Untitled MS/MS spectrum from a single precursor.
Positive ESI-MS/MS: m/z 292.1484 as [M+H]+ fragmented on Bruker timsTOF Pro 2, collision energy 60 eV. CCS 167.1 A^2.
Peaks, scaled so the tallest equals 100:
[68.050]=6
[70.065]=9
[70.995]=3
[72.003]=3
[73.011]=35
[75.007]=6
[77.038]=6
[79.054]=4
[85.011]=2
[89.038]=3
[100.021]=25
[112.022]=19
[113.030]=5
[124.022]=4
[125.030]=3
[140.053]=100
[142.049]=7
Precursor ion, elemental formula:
C15H22N3OS+
List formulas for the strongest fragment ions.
140.053 C7H10NS+; 100.021 C4H6NS+; 70.065 C4H8N+
m/z 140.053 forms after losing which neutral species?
C8H12N2O
Suggest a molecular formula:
C15H21N3OS
Putative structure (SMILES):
Cc1csc(C(C)(C)NCc2noc3c2CCCC3)n1
What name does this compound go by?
[2-(4-methyl-1,3-thiazol-2-yl)propan-2-yl][(4,5,6,7-tetrahydro-1,2-benzoxazol-3-yl)methyl]amine
